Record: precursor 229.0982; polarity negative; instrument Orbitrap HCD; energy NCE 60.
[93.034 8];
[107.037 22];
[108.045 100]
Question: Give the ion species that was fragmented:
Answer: [M-H]-
Question: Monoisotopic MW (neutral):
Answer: 230.1055
Question: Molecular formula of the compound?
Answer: C13H14N2O2
Question: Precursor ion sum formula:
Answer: C13H13N2O2-
Question: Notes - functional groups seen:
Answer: phenol, aniline nitrogen, benzene ring
Question: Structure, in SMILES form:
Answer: Nc1ccc(O)c(Cc2cc(N)ccc2O)c1
Question: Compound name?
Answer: 2,2'-Methylenebis(4-aminophenol)
